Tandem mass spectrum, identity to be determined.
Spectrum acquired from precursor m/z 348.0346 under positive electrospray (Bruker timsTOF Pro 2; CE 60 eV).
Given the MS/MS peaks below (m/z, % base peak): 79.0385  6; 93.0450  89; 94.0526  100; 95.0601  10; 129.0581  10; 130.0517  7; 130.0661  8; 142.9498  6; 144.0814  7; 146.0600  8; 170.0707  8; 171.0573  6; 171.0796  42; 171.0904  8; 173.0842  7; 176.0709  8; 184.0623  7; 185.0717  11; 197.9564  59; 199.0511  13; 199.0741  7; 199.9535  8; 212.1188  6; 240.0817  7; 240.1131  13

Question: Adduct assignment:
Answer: [M+H]+
Question: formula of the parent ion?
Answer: C15H15BrN3O2+
Question: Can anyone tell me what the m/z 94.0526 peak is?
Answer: C5H6N2+
Question: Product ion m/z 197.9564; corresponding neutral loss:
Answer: C8H10N2O
Question: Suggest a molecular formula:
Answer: C15H14BrN3O2
Question: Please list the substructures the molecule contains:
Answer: amide; benzene ring; pyrimidine; aryl bromide
Question: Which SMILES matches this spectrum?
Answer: Cc1nccc(C(=O)N2CC(C)Oc3ccc(Br)cc32)n1
